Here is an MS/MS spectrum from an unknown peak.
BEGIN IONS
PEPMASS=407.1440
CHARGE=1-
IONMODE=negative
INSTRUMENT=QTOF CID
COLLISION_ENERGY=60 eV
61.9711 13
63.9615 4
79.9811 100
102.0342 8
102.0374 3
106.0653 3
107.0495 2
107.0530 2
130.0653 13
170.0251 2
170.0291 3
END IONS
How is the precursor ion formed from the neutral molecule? [M-H]-. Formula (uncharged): C23H24N2O3S. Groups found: amide; sulfonamide; benzene ring. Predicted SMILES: c1ccccc1C(NC(=O)c1cc(S(N)(=O)=O)ccc1C)c1ccc(C)c(C)c1.
